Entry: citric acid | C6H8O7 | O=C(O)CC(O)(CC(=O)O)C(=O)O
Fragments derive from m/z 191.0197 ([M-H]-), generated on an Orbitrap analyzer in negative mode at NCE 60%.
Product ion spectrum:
41.003 39
43.018 19
44.998 9
57.034 90
59.013 10
67.018 33
85.029 34
87.008 100
111.008 51
